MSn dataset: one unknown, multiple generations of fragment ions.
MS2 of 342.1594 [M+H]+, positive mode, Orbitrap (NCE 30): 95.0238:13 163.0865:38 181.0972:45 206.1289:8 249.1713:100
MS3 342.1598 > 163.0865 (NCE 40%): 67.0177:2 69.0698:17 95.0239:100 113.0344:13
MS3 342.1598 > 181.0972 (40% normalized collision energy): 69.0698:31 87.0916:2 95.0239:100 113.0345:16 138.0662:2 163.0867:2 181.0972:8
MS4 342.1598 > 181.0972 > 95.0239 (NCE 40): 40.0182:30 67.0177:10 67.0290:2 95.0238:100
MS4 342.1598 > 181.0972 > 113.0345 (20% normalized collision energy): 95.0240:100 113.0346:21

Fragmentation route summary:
C14H24N5O3S+ -(C5H13N3O2S)-> C9H11N2O+
Formula: C14H23N5O3S
Smiles: CNS(=O)(=O)N1CCN(C(=O)c2ccn(C3CCCC3)n2)CC1
